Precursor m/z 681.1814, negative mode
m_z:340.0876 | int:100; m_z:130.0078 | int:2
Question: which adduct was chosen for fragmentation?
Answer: [2M-H]-
Question: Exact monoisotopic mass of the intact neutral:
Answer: 341.0946
Question: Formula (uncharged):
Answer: C16H15N5O2S
Question: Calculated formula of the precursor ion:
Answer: C32H29N10O4S2-
Question: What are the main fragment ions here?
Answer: 340.0876 C16H14N5O2S-
Question: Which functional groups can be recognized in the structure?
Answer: methoxy, urea, benzene ring, pyridine
Question: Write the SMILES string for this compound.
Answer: COc1nnc(NC(=O)NC(c2ccccc2)c2ccncc2)s1
Question: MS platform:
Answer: Bruker timsTOF Pro 2
Question: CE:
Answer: 20 eV
Question: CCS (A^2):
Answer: 260.2
